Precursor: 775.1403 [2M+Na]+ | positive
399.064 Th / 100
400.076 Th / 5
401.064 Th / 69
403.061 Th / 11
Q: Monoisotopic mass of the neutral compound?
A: 376.0745
Q: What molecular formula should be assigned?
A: C19H18Cl2N2O2
Q: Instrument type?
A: Bruker timsTOF Pro 2
Q: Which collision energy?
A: 20 eV
Q: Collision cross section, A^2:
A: 259.8
